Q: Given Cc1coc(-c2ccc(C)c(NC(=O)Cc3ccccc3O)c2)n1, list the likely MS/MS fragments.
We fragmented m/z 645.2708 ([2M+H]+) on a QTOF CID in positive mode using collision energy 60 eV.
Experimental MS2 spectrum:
30-100% | 189.1027 [C11H13N2O+] 323.1398 [C19H19N2O3+]
5-30% | 107.0499 [C7H7O+] 135.0446 [C8H7O2+]
0-5% | 77.0392 [C6H5+] 305.1290 [C19H17N2O2+]
